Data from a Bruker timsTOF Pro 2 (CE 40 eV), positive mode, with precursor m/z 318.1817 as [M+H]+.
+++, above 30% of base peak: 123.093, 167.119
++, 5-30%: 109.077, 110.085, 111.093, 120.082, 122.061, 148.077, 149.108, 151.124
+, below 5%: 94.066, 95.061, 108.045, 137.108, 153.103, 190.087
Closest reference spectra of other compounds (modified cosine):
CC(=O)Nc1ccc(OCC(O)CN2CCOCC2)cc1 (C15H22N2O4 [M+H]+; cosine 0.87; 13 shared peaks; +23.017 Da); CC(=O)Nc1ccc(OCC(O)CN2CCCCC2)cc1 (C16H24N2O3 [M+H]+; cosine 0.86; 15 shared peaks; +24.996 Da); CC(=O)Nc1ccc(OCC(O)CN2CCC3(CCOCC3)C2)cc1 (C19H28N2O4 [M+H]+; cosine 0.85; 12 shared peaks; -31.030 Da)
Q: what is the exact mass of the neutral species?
317.1739
Molecular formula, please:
C17H23N3O3
Peak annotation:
167.119 C9H15N2O+, 151.124 C9H15N2+, 123.093 C7H11N2+, 120.082 C8H10N+, 111.093 C6H11N2+
Sum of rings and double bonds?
8
Identify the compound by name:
N-{4-[2-hydroxy-3-(3,4,5-trimethyl-1H-pyrazol-1-yl)propoxy]phenyl}acetamide
Structural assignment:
CC(=O)Nc1ccc(OCC(O)Cn2nc(C)c(C)c2C)cc1
